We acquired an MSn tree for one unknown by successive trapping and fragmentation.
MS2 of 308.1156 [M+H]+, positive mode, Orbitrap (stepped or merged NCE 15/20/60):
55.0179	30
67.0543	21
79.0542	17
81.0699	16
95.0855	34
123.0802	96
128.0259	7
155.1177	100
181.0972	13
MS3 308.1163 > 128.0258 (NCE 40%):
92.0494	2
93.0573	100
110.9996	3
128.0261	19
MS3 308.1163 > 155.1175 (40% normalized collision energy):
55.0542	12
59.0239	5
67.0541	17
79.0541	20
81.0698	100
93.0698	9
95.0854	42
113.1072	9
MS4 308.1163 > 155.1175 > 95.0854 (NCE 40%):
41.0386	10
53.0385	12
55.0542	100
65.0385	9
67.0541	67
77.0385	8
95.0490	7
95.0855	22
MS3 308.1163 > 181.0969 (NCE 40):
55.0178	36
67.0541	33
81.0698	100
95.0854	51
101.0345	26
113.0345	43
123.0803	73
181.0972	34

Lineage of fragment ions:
C15H19ClN3O2+ -(C9H12N2O2)-> C6H7ClN+
C15H19ClN3O2+ -(C7H4ClNO)-> C8H15N2O+ -(CH4N2O)-> C7H11+
C15H19ClN3O2+ -(C6H6ClN)-> C9H13N2O2+
1. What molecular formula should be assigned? C15H18ClN3O2
2. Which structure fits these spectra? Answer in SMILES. O=C(NNC(=O)C1C2CCCCC21)Nc1ccc(Cl)cc1
